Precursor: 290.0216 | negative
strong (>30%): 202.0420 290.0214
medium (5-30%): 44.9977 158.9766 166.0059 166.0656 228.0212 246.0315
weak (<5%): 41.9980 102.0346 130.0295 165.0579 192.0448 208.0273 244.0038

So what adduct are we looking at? [M-H]-. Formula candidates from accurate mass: C8H19ClNO2PS2 (+1.9 ppm), C15H5N3O4 (+3.0 ppm), C14H10ClNO4 (-3.3 ppm), C13H10FN3S2 (-3.9 ppm); 28 CHNOPSFCl formulas within 5 ppm. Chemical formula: C14H10ClNO4. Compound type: Benzene and substituted derivatives / Benzoic acids and derivatives. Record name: Lobenzarit. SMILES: c1cc(C(=O)O)c(Nc2ccccc2C(=O)O)cc1Cl. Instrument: Orbitrap ID-X, MSn scans merged into one pseudo-MS2. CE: stepped or merged NCE 20/30/40/60.
